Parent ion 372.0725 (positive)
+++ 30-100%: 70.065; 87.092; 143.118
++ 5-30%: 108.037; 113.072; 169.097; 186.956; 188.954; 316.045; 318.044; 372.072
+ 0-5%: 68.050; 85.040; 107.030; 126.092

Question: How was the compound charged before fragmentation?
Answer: [M+H]+
Question: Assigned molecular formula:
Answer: C15H19BrFN3O2
Question: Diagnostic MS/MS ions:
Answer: 70.065 = pyrrolinium (proline/pyrrolidine immonium)
Question: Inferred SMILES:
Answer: CCC(=O)N1CCC(NC(=O)NCc2ccc(Br)c(F)c2)C1
Question: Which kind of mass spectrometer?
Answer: Bruker timsTOF Pro 2
Question: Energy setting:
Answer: stepped 20/40/60 eV
Question: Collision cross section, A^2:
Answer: 173.7
